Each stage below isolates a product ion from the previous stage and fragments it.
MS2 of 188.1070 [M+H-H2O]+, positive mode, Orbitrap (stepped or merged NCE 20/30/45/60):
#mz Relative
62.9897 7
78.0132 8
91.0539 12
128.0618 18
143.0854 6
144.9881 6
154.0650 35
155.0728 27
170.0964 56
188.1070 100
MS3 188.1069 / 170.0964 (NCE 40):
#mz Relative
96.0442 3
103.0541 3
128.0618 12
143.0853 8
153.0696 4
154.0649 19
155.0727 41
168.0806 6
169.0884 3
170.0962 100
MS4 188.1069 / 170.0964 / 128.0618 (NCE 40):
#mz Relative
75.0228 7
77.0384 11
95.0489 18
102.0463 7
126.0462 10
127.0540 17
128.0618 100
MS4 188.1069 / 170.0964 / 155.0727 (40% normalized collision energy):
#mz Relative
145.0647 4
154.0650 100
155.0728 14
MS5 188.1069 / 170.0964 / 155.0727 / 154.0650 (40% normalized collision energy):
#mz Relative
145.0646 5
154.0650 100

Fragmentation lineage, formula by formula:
C12H14NO+, minus H2O gives C12H12N+, minus C2H4N gives C10H8+
C12H14NO+, minus H2O gives C12H12N+, minus CH3 gives C11H9N+, minus H gives C11H8N+
{"formula": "C12H15NO2", "smiles": "Cc1ccc(N2CCCC2)c(C(=O)O)c1"}
